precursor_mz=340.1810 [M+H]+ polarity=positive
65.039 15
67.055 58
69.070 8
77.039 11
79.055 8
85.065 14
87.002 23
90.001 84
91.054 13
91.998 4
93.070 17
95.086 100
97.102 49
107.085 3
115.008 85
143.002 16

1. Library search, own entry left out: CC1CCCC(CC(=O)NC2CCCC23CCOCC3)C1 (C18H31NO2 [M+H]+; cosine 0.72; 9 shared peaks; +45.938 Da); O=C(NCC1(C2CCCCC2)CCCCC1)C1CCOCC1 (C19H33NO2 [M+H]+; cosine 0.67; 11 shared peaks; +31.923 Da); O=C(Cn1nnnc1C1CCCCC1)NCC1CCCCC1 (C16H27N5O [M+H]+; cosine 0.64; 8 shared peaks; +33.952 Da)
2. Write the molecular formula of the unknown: C15H25N5O2S
3. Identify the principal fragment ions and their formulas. 115.008 C2H3N4S+, 95.086 C7H11+, 90.001 C2H4NOS+
4. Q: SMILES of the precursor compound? CC1CCC(NC(=O)CSc2nnnn2C2CCOCC2)CC1
5. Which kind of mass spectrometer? Bruker timsTOF Pro 2
6. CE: 60 eV
7. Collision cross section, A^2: 188.8
